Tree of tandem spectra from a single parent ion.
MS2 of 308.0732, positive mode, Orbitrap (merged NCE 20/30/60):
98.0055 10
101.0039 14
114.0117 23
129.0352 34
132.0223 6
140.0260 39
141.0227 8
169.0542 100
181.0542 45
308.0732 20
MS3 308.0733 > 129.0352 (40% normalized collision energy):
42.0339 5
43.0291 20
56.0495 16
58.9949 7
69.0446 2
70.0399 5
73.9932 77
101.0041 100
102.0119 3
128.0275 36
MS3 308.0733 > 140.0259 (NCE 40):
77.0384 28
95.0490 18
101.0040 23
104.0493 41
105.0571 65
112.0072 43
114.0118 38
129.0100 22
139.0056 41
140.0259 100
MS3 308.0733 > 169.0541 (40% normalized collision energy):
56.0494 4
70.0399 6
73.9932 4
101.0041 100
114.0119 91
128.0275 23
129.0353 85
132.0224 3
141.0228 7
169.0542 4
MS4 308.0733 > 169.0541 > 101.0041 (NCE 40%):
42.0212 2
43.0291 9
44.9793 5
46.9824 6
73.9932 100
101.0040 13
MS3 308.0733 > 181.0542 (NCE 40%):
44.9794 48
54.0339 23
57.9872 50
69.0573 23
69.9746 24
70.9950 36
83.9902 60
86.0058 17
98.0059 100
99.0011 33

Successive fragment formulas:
C13H15ClN5S+ -(C9H8ClN2)-> C4H7N3S+
C13H15ClN5S+ -(C6H8N4S)-> C7H7ClN+
C13H15ClN5S+ -(C7H6ClN)-> C6H9N4S+
C13H15ClN5S+ -(C6H6ClN)-> C7H9N4S+
Question: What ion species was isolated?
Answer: [M+H]+
Question: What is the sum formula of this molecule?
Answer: C13H14ClN5S
Question: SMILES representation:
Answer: CCn1c(CNc2ccc(Cl)cc2)nnc1SCC#N
